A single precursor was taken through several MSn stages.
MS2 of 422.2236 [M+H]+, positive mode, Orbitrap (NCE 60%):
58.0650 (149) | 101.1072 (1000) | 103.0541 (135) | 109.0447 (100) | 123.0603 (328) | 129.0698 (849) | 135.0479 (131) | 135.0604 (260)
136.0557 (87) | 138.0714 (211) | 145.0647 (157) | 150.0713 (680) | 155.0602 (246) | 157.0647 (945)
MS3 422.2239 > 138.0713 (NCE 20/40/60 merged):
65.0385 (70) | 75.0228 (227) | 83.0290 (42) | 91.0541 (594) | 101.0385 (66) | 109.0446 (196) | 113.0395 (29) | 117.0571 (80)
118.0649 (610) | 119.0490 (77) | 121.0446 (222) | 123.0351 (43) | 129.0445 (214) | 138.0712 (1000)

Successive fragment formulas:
C25H29FN3O2+ -(C17H20N2O2)-> C8H9FN+
{"formula": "C25H28FN3O2", "smiles": "CN1CCN(C(CNC(=O)COc2ccc3ccccc3c2)c2ccc(F)cc2)CC1"}
